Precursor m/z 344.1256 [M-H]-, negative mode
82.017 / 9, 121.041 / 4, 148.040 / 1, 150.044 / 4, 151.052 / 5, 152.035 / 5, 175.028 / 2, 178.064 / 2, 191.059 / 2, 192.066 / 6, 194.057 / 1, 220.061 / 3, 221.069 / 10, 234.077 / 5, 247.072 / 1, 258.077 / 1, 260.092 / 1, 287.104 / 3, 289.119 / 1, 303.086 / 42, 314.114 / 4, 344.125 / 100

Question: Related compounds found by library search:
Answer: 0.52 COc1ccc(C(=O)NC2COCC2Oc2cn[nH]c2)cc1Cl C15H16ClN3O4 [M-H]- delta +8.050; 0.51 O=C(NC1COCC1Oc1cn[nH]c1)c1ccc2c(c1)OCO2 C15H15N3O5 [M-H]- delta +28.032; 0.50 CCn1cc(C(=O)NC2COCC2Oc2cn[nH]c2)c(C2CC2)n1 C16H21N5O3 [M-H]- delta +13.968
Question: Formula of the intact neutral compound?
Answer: C17H19N3O5
Question: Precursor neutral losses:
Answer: CH2O (formaldehyde) to 314.114
Question: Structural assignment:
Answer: O=C(NC1COCC1Oc1cn[nH]c1)c1cccc2c1OCCCO2
Question: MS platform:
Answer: Bruker timsTOF Pro 2
Question: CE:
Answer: 20 eV
Question: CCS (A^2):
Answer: 177.9
